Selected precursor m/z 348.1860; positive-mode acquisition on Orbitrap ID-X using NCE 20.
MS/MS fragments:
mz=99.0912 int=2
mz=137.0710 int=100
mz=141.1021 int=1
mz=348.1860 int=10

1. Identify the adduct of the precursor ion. [M+H]+
2. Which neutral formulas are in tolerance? C17H31ClNO2P (+1.8 ppm), C17H25N5OS (+2.1 ppm), C15H27FN3O3P (+3.8 ppm); 16 CHNOPSFCl formulas within 5 ppm
3. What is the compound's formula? C17H25N5OS
4. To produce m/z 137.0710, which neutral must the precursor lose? C10H17N3S
5. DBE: 8
6. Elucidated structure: CCc1nc(CN2CCN(C(=O)c3c(C)nn(C)c3C)CC2)cs1
7. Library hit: 1-[(2-ethyl-1,3-thiazol-4-yl)methyl]-4-(1,3,5-trimethyl-1H-pyrazole-4-carbonyl)piperazine
